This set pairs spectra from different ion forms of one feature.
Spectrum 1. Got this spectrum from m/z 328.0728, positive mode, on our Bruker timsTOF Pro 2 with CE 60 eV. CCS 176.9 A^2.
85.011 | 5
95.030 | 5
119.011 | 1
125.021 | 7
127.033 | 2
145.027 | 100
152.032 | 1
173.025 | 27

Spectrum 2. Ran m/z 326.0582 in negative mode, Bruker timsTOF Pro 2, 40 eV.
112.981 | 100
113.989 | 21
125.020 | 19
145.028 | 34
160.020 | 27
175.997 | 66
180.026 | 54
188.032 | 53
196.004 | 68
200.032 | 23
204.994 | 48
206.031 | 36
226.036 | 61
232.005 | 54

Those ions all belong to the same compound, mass 327.0655 from 328.0728 as [M+H]+; 327.0655 from 326.0582 as [M-H]-.
1. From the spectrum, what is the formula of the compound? C14H12F3N3OS
2. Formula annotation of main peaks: from the [M-H]- precursor, 180.026 C9H4F2NO-, 160.020 C9H3FNO-, 145.028 C7H4F3-, 125.020 C7H3F2-
3. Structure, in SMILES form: O=C(NCc1nnc(C2CC2)s1)c1ccc(C(F)F)c(F)c1
